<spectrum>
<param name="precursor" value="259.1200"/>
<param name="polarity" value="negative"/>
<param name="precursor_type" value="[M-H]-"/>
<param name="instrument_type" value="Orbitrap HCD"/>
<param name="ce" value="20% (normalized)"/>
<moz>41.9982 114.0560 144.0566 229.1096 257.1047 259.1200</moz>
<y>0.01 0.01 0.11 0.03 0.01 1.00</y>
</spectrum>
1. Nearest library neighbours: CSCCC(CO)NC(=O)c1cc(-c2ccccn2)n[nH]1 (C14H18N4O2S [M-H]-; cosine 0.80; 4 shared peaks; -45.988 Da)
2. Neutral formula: C13H16N4O2
3. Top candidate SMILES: CCC(CO)NC(=O)c1ccc2c(N)ncnc2c1
